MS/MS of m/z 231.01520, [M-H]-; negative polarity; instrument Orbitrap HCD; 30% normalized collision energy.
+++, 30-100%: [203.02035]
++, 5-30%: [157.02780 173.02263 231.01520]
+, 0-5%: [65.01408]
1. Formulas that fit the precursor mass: C9H12O3S2 (-1.3 ppm), C6H10F2O5S (+3.3 ppm), C9H4N4O4 (-3.4 ppm), C9H7ClF2N2O (+4.2 ppm); 13 CHNOPSFCl formulas within 5 ppm
2. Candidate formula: C9H4N4O4
3. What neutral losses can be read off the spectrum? CO (carbon monoxide) to 203.02035
4. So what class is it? Organoheterocyclic compounds > Diazanaphthalenes > Benzodiazines
5. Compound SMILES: N#Cc1cc2[nH]c(=O)c(=O)[nH]c2cc1[N+](=O)[O-]
6. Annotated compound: CNQX
